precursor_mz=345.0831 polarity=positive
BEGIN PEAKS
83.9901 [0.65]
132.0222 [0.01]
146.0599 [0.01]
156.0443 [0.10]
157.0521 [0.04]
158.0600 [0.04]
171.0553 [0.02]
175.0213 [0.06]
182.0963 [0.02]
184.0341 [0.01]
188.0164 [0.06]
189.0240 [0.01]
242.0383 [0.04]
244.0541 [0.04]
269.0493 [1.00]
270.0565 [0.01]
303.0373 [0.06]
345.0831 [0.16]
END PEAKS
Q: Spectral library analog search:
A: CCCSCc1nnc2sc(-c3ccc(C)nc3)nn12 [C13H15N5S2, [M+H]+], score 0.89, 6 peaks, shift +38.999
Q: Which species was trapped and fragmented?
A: [M+H]+
Q: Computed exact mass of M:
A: 344.0766
Q: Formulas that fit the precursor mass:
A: C16H16N4OS2 (-2.1 ppm), C16H10F6N2 (+2.9 ppm), C16H8N8O2 (-3.5 ppm); 56 CHNOPSFCl formulas within 5 ppm
Q: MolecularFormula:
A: C16H16N4OS2
Q: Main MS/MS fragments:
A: 303.0373 C13H11N4OS2+, 269.0493 C13H9N4OS+
Q: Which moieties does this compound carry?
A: thioether; benzene ring; furan
Q: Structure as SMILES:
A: Cc1c(-c2nn3c(CSC(C)C)nnc3s2)oc2ccccc12
Q: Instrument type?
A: Orbitrap ID-X
Q: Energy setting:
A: NCE 30%
